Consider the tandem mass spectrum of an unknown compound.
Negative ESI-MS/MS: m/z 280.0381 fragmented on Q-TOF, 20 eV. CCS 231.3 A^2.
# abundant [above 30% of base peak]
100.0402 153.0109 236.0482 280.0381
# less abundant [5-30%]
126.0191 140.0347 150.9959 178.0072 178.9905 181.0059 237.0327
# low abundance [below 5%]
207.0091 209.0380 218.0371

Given [M-H]-, one obtains M = 280.0381 + 1.0073 = 281.0454 Da.
42 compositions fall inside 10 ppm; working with C13H12ClNO4 (-0.4 ppm; RDBE 8).
Fragment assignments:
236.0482 C12H11ClNO2-, loss of carbon dioxide (CO2)
181.0059 C9H6ClO2-, loss of C4H5NO2
178.9905 C9H4ClO2-, loss of C4H7NO2
153.0109 C8H6ClO-, loss of C5H5NO3
150.9959 C8H4ClO-, loss of C5H7NO3
126.0191 C5H4NO3-, loss of C8H7ClO
100.0402 C4H6NO2-, loss of C9H5ClO2
Structural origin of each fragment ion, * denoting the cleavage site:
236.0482 *C1(NC(=O)C2Cc3cc(Cl)ccc3O2)CC1
181.0059 *C(=O)C1Cc2cc(Cl)ccc2O1
178.9905 *C(=O)C1Cc2cc(Cl)ccc2O1
153.0109 *C1Cc2cc(Cl)ccc2O1
Solution: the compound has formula C13H12ClNO4 and SMILES O=C(NC1(C(=O)O)CC1)C1Cc2cc(Cl)ccc2O1.
